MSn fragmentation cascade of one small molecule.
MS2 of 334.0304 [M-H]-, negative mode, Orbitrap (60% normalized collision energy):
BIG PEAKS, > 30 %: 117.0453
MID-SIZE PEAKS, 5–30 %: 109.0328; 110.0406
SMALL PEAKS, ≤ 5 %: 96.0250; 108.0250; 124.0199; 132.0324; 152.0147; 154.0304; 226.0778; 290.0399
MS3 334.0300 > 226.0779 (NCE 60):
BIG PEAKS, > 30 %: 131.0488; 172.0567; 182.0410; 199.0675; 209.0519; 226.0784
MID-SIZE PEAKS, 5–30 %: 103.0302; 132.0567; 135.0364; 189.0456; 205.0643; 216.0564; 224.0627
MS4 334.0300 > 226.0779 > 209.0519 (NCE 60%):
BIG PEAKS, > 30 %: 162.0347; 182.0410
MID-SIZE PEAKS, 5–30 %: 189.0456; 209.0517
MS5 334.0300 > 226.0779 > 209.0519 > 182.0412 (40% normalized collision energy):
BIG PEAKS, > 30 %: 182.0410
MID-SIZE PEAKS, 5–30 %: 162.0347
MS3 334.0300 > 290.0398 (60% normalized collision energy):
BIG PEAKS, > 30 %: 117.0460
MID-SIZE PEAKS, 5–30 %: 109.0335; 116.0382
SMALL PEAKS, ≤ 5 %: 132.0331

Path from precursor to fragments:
C14H9FN3O4S- -(CO2)-> C13H9FN3O2S-
{"formula": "C14H10FN3O4S", "smiles": "c1ccc2c(S(=O)(=O)Nc3ccc(F)cc3C(=O)O)c[nH]c2n1"}
